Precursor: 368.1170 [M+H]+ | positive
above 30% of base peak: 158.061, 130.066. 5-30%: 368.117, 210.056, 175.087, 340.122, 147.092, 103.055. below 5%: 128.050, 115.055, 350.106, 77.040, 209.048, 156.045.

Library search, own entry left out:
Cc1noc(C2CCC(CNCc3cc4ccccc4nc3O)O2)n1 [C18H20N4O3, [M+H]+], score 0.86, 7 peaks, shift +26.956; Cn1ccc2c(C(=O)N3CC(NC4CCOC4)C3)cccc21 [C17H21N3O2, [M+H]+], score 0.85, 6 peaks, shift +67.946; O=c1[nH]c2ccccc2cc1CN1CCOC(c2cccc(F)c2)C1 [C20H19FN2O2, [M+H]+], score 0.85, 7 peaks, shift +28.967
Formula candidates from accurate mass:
C19H23Cl2NO2 (-2.3 ppm), C20H18ClN3O2 (+2.6 ppm), C15H23F2NO3S2 (+2.7 ppm), C12H22ClN5O4S (+4.4 ppm), C13H15ClFN9O (+6.8 ppm); 109 CHNOPSFCl formulas within 10 ppm
Give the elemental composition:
C20H18ClN3O2
Major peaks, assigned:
210.056 C13H8NO2+, 158.061 C10H8NO+, 130.066 C9H8N+
Annotation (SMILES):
O=C1NCCN(Cc2cc3ccccc3[nH]c2=O)C1c1ccccc1Cl
Instrument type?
Bruker timsTOF Pro 2
Collision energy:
stepped 20/40/60 eV
Collision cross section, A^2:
180.9
